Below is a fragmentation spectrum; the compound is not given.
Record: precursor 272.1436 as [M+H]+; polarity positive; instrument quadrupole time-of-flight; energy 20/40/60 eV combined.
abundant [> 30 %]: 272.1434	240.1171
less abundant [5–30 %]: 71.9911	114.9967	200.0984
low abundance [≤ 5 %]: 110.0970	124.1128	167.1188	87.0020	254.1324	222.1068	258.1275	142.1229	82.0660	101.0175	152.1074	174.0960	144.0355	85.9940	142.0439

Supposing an [M+H]+ ion, M works out to 272.1436 - 1.0073 = 271.1363 Da.
The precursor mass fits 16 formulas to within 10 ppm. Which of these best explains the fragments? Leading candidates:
C12H21N3O2S +3.2 ppm, 100%
C10H23FNO4P +5.3 ppm, 82%
C13H22NO3P +9.6 ppm, 77%
best_formula=C12H21N3O2S ppm_error=+3.2 rdbe=4
Peak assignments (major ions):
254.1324 C12H20N3OS+, loss of water (H2O)
240.1171 C11H18N3OS+, loss of methanol (CH4O)
124.1128 C8H14N+, loss of C4H8N2O2S
114.9967 C3H3N2OS+, loss of C9H19NO
110.0970 C7H12N+, loss of C5H10N2O2S
87.0020 C2H3N2S+, loss of C10H19NO2
Formula C12H21N3O2S - structure COCc1nsc(N2CCC(O)CC(C)(C)C2)n1.
Isomeric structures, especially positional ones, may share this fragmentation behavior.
